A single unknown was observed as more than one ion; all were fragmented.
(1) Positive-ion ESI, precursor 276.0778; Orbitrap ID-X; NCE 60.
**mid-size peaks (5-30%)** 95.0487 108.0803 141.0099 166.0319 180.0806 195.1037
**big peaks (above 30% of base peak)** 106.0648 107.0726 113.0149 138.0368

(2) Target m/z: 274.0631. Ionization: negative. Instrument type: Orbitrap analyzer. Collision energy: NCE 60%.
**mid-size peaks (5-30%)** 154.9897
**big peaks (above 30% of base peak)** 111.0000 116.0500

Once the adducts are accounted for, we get 275.0705 from 276.0778 as [M+H]+; 275.0704 from 274.0631 as [M-H]-.
FORMULA	C15H14ClNO2
FRAGMENTS	from the [M+H]+ precursor, 180.0806 C13H10N+; 141.0099 C7H6ClO+; 113.0149 C6H6Cl+; 107.0726 C7H9N+; 106.0648 C7H8N+
SMILES	c1ccc(NC(C(=O)O)c2ccc(Cl)cc2)c(C)c1
